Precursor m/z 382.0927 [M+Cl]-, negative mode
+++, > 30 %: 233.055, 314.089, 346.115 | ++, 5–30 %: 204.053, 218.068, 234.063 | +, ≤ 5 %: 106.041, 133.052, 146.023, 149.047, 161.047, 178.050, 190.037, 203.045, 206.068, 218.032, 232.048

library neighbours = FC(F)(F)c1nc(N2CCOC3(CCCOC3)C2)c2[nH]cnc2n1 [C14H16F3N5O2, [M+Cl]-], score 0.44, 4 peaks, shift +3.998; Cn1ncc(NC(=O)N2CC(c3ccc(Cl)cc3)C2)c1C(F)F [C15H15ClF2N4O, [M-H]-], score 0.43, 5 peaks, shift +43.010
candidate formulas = C15H17N5O5 (+1.0 ppm), C13H22N3O6P (-3.8 ppm), C8H20ClF2N9S (+4.0 ppm); 37 CHNOPSFCl formulas within 5 ppm
formula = C15H17N5O5
fragments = 346.115 C15H16N5O5-, 314.089 C14H12N5O4-, 234.063 C9H8N5O3-, 218.068 C9H8N5O2-, 204.053 C8H6N5O2-
neutral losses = ClH (hydrogen chloride) to 346.115
smiles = COC(=O)Cn1c(NCc2ccco2)nc2c1c(=O)n(C)c(=O)n2C
instrument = Orbitrap ID-X, MSn scans merged into one pseudo-MS2
collision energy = NCE 15/20/40/60 merged
